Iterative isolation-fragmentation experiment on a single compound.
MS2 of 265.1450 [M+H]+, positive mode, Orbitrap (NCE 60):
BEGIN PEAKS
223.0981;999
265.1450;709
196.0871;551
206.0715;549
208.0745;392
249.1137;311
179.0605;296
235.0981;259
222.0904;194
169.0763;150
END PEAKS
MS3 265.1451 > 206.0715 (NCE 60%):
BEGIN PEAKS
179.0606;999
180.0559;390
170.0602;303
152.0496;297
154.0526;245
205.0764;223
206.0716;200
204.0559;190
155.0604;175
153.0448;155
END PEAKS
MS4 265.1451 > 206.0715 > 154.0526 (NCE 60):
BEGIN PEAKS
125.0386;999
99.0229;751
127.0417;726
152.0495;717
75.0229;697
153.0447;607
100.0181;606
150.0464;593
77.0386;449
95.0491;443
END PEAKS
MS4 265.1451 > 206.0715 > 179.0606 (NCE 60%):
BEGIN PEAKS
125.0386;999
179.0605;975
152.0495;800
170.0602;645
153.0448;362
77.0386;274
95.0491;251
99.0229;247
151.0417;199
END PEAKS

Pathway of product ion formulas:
C16H17N4+ -(C3H9N)-> C13H8N3+ -(C3H2N)-> C10H6N2+
C16H17N4+ -(C3H9N)-> C13H8N3+ -(CHN)-> C12H7N2+
formula: C16H16N4
smiles: CC1CCc2nc(N)c(C#N)c(-c3cccnc3)c2C1
